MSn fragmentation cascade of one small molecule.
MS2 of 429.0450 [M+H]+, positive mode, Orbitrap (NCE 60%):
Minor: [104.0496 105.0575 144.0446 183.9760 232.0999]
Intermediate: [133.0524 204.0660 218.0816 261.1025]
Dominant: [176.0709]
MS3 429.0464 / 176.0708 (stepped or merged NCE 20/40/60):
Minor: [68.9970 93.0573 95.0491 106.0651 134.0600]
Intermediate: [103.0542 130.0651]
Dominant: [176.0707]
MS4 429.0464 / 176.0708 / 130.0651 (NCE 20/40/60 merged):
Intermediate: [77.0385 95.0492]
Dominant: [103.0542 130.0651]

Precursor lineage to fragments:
C20H18BrN2O4+, minus C10H8BrNO2 gives C10H10NO2+, minus CH2O2 gives C9H8N+
Question: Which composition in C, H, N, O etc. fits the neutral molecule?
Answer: C20H17BrN2O4
Question: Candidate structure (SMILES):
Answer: COC(=O)c1cc(OCC(=O)Nc2ccc(Br)cc2)c2cc(C)ccc2n1
